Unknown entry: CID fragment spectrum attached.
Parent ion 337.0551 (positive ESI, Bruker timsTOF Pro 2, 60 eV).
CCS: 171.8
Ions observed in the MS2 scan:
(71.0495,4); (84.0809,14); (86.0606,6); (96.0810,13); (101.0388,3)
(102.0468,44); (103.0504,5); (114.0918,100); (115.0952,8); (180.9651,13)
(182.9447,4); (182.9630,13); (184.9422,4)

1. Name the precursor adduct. [M+H]+
2. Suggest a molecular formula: C15H17BrN2O2
3. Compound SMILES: OC1CCCN(Cc2ncc(-c3ccccc3Br)o2)C1
